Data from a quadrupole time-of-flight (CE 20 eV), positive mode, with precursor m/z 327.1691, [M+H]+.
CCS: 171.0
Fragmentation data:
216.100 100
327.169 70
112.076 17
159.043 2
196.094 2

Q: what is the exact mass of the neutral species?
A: 326.1606
Q: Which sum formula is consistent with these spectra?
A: C17H21F3N2O
Q: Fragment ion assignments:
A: 216.100 C11H13F3N+; 112.076 C6H10NO+
Q: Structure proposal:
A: NC1CCC(C(=O)N(Cc2ccccc2C(F)(F)F)C2CC2)C1
